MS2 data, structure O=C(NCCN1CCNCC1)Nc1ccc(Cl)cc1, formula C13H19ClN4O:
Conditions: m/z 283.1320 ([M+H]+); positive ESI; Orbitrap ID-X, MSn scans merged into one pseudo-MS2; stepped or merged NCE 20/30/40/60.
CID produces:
TALL: 197.0476 [C9H10ClN2O+]; 44.0494 [C2H6N+]
MEDIUM: 283.1326 [C13H20ClN4O+]; 156.1131 [C7H14N3O+]; 130.1338 [C6H16N3+]; 126.0104 [C6H5ClN+]; 113.1072 [C6H13N2+]; 98.9995
